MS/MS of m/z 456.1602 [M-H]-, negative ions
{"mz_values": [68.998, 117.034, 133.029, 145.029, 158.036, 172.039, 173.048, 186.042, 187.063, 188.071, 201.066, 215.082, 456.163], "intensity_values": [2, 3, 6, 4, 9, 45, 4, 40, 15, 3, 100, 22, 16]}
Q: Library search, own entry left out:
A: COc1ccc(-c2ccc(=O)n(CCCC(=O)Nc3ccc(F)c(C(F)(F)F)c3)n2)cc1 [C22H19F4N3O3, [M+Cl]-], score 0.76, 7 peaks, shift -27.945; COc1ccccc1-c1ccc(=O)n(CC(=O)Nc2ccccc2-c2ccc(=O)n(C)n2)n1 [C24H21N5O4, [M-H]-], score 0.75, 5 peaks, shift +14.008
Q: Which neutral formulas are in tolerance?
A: C23H27N3O5S (+0.7 ppm), C16H33ClN5O4PS (-1.0 ppm), C14H27ClF2N9O2P (-1.6 ppm), C24H28FN3OS2 (+3.7 ppm), C19H27N3O10 (-4.7 ppm); 114 CHNOPSFCl formulas within 5 ppm
Q: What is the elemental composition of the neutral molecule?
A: C23H27N3O5S
Q: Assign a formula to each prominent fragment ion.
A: 215.082 C12H11N2O2-, 201.066 C11H9N2O2-
Q: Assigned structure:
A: COc1ccc(-c2ccc(=O)n(CCNS(=O)(=O)c3cc(C)c(OC)c(C)c3C)n2)cc1
Q: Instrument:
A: Orbitrap ID-X
Q: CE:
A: merged NCE 20/30/60
